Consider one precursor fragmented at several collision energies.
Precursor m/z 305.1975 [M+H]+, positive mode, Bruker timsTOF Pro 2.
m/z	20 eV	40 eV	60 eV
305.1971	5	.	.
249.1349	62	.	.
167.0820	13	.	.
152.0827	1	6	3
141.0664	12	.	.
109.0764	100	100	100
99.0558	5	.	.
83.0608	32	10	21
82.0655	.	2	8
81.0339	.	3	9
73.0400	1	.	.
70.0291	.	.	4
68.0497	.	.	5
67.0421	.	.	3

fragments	249.1349 C12H17N4O2+, 167.0820 C8H11N2O2+, 141.0664 C6H9N2O2+, 109.0764 C6H9N2+, 83.0608 C4H7N2+
formula	C16H24N4O2
smiles	Cc1nn(C(C)(C)C)cc1C(C)NC(=O)NCc1ccco1
